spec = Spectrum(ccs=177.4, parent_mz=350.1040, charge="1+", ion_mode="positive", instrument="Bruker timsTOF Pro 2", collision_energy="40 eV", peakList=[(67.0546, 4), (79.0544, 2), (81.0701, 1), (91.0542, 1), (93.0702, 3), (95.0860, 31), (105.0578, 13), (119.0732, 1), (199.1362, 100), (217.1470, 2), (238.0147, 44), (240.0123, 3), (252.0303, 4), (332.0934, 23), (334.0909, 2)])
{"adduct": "[M+H]+", "neutral_mass": "349.0959", "precursor_ion": "C15H19F3NO3S+", "fragments": "332.0934 C15H17F3NO2S+; 252.0303 C9H9F3NO2S+; 238.0147 C8H7F3NO2S+; 105.0578 C7H7N+; 95.0860 C7H11+; 67.0546 C5H7+", "neutral_losses": "H2O (water) to 332.0934", "formula": "C15H18F3NO3S", "rdbe": "6", "groups": "alcohol; aniline nitrogen; benzene ring; pyrrolidine; trifluoromethyl", "smiles": "O=S(=O)(c1ccc(N2CC3CCC(O)CC3C2)cc1)C(F)(F)F"}
